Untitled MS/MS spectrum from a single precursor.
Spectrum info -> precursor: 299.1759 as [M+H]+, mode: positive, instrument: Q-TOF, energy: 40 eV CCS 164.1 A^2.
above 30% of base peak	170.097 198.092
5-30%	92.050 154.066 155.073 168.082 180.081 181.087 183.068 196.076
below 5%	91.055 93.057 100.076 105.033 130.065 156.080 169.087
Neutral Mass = 298.1681
Fragments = 198.092 C13H12NO+, 196.076 C13H10NO+, 183.068 C12H9NO+, 170.097 C12H12N+, 92.050 C6H6N+
Formula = C18H22N2O2
Smiles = OCC1CCCN1Cc1cccc(OCc2ccccn2)c1
Name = [1-({3-[(pyridin-2-yl)methoxy]phenyl}methyl)pyrrolidin-2-yl]methanol
